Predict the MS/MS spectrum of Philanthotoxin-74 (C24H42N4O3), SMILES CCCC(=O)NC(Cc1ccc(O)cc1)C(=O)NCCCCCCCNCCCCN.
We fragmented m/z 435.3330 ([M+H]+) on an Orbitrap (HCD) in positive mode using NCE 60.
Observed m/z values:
<mz_array>136.0755 72.0805 185.2014 114.1277 55.0541 119.0491 91.0542 131.1540 168.1749 195.1864</mz_array>
<intensity_array>100 72 19 11 6 5 5 4 4 3</intensity_array>
